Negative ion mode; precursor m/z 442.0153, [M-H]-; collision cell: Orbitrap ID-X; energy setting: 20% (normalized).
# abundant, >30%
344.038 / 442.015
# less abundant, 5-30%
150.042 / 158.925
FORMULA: C10H15N5O11P2
PRECURSOR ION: C10H14N5O11P2-
RDBE: 7
CLASS: Purine nucleotides / Purine ribonucleotides
SMILES: Nc1nc(=O)c2ncn(C3OC(COP(=O)(O)OP(=O)(O)O)C(O)C3O)c2[nH]1
NAME: Guanosine Diphosphate
